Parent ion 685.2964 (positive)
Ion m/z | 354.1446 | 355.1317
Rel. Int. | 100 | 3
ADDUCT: [2M+Na]+
FORMULA: C17H21N3O4
INSTRUMENT: Bruker timsTOF Pro 2
COLLISION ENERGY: 20 eV
CCS: 290.9
